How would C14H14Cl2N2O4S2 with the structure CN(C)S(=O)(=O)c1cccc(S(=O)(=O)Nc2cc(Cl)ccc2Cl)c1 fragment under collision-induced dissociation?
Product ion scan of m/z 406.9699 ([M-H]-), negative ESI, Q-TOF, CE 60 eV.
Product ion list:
> 30 %:
158.9646
5–30 %:
222.9263 298.9588
≤ 5 %:
122.9880 234.9948
